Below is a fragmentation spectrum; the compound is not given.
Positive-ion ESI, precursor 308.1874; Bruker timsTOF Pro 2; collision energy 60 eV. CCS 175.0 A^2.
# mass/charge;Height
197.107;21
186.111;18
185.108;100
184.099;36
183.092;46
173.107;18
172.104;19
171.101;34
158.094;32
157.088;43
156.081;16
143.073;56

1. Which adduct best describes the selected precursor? [M+H]+
2. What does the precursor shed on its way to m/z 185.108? C6H9N3
3. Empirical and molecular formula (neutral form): C18H21N5
4. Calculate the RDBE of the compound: 11
5. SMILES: Cc1nc2ccccc2c(N2CCC(c3nnc[nH]3)CC2)c1C
